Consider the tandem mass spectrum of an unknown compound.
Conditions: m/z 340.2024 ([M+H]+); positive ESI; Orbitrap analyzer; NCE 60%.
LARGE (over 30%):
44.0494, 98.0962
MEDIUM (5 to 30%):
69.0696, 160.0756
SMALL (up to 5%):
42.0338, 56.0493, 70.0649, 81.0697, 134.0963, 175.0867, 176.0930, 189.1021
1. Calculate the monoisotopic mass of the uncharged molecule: 339.1947
2. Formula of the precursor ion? C20H26N3O2+
3. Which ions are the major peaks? 160.0756 C10H10NO+; 98.0962 C6H12N+; 44.0494 C2H6N+
4. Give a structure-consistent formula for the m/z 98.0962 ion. C6H12N+
5. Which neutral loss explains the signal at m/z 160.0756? C10H16N2O
6. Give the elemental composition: C20H25N3O2
7. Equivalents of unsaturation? 10
8. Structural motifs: urea; benzene ring; pyridine; piperidine
9. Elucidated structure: Cc1cc(C)cc(NC(=O)N2CCCC(COc3ccncc3)C2)c1
